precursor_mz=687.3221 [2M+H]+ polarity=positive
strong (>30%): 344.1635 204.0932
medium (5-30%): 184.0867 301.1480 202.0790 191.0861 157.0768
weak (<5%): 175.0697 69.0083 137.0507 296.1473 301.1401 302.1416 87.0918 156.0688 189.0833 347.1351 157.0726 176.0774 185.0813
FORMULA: C16H18FN7O
PRECURSOR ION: C32H37F2N14O2+
FRAGMENTS: 344.1635 C16H19FN7O+, 204.0932 C11H11FN3+, 184.0867 C11H10N3+
SMILES: CCCc1noc(CNc2ccc(F)c(-n3nnnc3C3CC3)c2)n1
INSTRUMENT: Bruker timsTOF Pro 2
COLLISION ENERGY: 20/40/60 eV combined
CCS: 265.0
